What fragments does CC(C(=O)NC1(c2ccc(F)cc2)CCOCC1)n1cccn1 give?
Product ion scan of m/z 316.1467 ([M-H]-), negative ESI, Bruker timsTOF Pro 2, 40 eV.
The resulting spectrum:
        Mass       Int. %
      67.031           91
      95.031           37
     122.061           34
     137.071           32
     138.067           24
     147.060           29
     162.036           83
     174.036           35
     175.044           17
     176.052           37
     177.072           47
     190.067           13
     190.099           67
     200.072            8
     200.089           10
     220.078          100
     248.109           90
     258.104           22
     316.147           77
Collision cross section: 171.4
